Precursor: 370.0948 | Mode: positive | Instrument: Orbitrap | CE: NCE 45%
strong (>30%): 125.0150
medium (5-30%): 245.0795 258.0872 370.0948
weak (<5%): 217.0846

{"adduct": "[M+H]+", "formula": "C19H16ClN3O3", "smiles": "O=c1c(NCc2ccccc2Cl)nccn1-c1ccc2c(c1)OCCO2"}
